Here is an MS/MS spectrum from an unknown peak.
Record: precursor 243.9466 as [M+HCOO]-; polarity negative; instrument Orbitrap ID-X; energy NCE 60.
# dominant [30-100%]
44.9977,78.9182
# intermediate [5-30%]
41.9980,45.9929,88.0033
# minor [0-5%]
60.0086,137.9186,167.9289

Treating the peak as [M+HCOO]- leaves a neutral of 243.9466 - 44.9982 = 198.9484 Da.
Elemental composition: C3H6BrNO4, +1.9 ppm, RDBE 1.
Explained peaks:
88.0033 C2H2NO3-, loss of C2H5BrO3
78.9182 Br-, loss of C4H7NO6; bromide
45.9929 NO2-, loss of C4H7BrO4
41.9980 CNO-, loss of C3H7BrO5
These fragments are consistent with bronopol, C3H6BrNO4 (O=[N+]([O-])C(Br)(CO)CO).
Compound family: Allyl-type 1,3-dipolar organic compounds / Organic nitro compounds
